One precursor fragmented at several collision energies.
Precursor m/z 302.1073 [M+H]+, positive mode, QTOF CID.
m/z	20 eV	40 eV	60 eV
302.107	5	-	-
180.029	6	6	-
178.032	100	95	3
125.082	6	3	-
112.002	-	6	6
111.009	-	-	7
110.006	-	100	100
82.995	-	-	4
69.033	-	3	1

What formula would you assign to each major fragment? 178.032 C9H8NOS+. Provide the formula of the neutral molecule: C14H15N5OS. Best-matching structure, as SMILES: Cc1oc(-c2ccsc2)nc1CN1CCn2ncnc2C1.
